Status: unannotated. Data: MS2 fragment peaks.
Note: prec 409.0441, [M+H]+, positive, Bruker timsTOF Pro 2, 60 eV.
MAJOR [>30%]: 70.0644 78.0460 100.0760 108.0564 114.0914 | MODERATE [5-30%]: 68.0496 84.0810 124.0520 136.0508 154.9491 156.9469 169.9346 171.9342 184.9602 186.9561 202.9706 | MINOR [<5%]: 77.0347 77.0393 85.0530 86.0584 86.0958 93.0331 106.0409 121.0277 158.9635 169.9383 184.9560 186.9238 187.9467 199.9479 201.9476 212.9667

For [M+H]+ the neutral molecule weighs 409.0441 - 1.0073 = 408.0368.
The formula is C14H21BrN2O5S (+3.4 ppm, RDBE 5).
Formulas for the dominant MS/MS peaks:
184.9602 C7H6BrO+, loss of C7H16N2O4S
154.9491 C6H4Br+, loss of C8H18N2O5S
136.0508 C8H8O2+, loss of C6H14BrN2O3S
114.0914 C6H12NO+, loss of C8H10BrNO4S
108.0564 C7H8O+, loss of C7H14BrN2O4S
100.0760 C5H10NO+, loss of C9H12BrNO4S; methylene-morpholinium
84.0810 C5H10N+, loss of C9H12BrNO5S
78.0460 C6H6+, loss of C8H16BrN2O5S
70.0644 C4H8N+, loss of C10H14BrNO5S
Suggested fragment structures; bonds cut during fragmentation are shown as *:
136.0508 *c1cc(OC)c(*)cc1OC
114.0914 *CCN1CCOCC1
100.0760 *CN1CCOCC1
Structure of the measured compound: 4-bromo-2,5-dimethoxy-N-[2-(morpholin-4-yl)ethyl]benzene-1-sulfonamide, C14H21BrN2O5S, COc1cc(S(=O)(=O)NCCN2CCOCC2)c(OC)cc1Br.
